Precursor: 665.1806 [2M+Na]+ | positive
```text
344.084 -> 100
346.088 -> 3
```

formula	C15H16FN3O2S
instrument	Bruker timsTOF Pro 2
collision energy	20 eV
ccs	241.3
